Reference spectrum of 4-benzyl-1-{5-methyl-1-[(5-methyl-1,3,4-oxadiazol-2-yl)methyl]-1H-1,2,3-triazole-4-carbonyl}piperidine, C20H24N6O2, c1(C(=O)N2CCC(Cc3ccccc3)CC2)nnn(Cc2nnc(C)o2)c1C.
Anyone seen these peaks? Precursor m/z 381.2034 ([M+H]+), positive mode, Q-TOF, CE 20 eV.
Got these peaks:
strong (>30%): 152.083 174.129 [C12H16N+] 312.171 353.198 381.204 [C20H25N6O2+]
medium (5-30%): 109.040 [C5H5N2O+] 176.144 [C12H18N+] 180.078 200.144 227.155 228.162 241.171 243.150 269.166 294.161 325.203
Ion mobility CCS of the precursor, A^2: 200.4
